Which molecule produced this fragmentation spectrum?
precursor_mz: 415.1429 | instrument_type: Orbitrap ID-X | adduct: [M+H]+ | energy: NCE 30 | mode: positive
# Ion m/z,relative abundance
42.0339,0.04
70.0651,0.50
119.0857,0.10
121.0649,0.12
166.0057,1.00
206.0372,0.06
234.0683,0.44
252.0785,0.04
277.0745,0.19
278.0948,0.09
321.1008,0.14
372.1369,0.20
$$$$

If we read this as [M+H]+, the neutral should be 415.1429 - 1.0073 = 414.1356 Da.
Formula: C22H23ClN2O4, +2.4 ppm, RDBE 12 (one of 95 candidates at 5 ppm).
Main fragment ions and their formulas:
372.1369 C21H23ClNO3+, loss of isocyanic acid (CHNO)
321.1008 C16H18ClN2O3+, loss of C6H6O
277.0745 C14H14ClN2O2+, loss of C8H10O2
234.0683 C13H13ClNO+, loss of C9H11NO3
166.0057 C8H5ClNO+, loss of C14H19NO3
So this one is 2-phenoxyethyl 4-(4-chlorophenyl)-1-ethyl-6-methyl-2-oxo-1,2,3,4-tetrahydropyrimidine-5-carboxylate, C22H23ClN2O4, with SMILES CCN1C(=O)NC(c2ccc(Cl)cc2)C(C(=O)OCCOc2ccccc2)=C1C.
